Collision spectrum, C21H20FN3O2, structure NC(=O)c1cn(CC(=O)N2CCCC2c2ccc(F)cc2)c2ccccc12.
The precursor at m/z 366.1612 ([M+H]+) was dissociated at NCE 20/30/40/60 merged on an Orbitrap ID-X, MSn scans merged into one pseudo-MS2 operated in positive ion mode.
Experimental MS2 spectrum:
130.065   100 <C9H8N+>, 95.049   37 <C6H7O+>, 323.156   28 <C20H20FN2O+>, 103.054   28 <C8H7+>, 149.076   27 <C10H10F+>, 109.045   19 <C7H6F+>, 77.038   16 <C6H5+>, 132.081   12 <C9H10N+>, 51.023   7 <C4H3+>, 187.087   6 <C11H11N2O+>, 366.161   6 <C21H21FN3O2+>, 105.045   6
